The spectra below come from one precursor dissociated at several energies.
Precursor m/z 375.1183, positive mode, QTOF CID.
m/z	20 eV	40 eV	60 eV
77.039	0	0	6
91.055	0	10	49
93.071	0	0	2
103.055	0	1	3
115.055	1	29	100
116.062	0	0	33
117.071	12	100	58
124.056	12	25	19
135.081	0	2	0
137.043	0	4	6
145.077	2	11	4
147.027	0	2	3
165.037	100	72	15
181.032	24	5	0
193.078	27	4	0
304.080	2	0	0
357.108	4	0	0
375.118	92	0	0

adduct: [M+H]+
fragments: 193.078 C10H10FN2O+, 124.056 C7H7FN+, 116.062 C9H8+
formula: C19H19FN2O3S
smiles: O=C1C(NS(=O)(=O)c2ccc3c(c2)CCC3)CCN1c1ccccc1F
